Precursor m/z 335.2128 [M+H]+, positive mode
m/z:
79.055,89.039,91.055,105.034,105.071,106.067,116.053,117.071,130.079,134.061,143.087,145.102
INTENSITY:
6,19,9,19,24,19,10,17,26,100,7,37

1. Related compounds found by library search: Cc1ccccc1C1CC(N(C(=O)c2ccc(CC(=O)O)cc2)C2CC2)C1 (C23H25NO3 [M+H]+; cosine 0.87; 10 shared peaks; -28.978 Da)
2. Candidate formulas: C22H26N2O (+3.0 ppm), C14H30N4O3S (+5.0 ppm), C11H26N8O4 (-6.5 ppm); 18 CHNOPSFCl formulas within 10 ppm
3. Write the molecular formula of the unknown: C22H26N2O
4. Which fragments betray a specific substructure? 105.034 = benzoyl; 91.055 = benzyl/tropylium
5. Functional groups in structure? amide, primary amine, benzene ring
6. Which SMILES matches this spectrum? Cc1ccccc1C1CC(N(C(=O)c2ccc(CN)cc2)C2CC2)C1
7. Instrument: Bruker timsTOF Pro 2
8. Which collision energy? 40 eV
9. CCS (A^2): 189.7
